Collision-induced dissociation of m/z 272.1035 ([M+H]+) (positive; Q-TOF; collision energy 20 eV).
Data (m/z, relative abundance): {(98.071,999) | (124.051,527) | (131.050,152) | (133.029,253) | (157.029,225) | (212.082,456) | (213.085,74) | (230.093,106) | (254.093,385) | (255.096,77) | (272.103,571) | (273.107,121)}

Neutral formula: C14H13N3O3
Canonical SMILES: O=C(CC1OC(=O)c2ccccc21)Nc1ccn(C)n1
